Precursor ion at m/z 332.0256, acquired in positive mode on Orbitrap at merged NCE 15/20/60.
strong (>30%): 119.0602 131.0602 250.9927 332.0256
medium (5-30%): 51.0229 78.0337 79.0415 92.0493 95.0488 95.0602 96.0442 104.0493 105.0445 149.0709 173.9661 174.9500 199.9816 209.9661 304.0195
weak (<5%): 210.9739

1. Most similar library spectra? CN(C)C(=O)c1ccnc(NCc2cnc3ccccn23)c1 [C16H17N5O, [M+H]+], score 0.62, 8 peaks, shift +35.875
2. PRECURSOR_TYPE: [M+H]+
3. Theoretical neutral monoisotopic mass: 331.0181
4. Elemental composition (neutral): C12H10BrN7
5. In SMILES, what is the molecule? c1(-n2cc(CNc3ncc(Br)cn3)nn2)ccncc1
